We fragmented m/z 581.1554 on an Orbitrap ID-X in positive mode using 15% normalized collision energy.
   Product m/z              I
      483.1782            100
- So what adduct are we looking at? [M+H]+
- What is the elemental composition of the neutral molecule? C23H26FN6O9P
- Proposed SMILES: COc1cc(Nc2ncc(F)c(Nc3ccc4c(n3)N(COP(=O)(O)O)C(=O)C(C)(C)O4)n2)cc(OC)c1OC
- Name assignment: Fostamatinib
